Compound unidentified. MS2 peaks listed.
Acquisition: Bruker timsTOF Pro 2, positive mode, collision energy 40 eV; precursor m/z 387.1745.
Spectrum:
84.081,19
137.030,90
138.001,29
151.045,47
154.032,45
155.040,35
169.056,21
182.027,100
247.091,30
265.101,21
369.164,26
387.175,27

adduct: [M+H]+
precursor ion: C21H27N2O3S+
formula: C21H26N2O3S
smiles: Cc1ccc(C)c(OC2CCN(C(=O)c3cnc(C4CCCO4)s3)CC2)c1
